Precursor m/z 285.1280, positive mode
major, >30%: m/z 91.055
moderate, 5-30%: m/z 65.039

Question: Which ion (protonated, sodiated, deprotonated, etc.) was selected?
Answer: [M+H]+
Question: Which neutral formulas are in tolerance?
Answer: C9H20N2O8 (-4.4 ppm), C13H20N2O3S (+4.4 ppm), C13H20F4S (-5.1 ppm); 31 CHNOPSFCl formulas within 10 ppm
Question: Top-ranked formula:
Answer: C13H20N2O3S
Question: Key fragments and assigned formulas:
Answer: 91.055 C7H7+
Question: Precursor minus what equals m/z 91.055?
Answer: C6H14N2O3S
Question: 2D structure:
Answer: O=S(=O)(NCCC(=O)NC(C)C)c1ccc(C)cc1
Question: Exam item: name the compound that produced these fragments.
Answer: 3-(4-methylbenzenesulfonamido)-N-(propan-2-yl)propanamide
Question: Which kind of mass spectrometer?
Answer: Bruker timsTOF Pro 2
Question: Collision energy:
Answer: 60 eV
Question: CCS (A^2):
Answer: 167.0
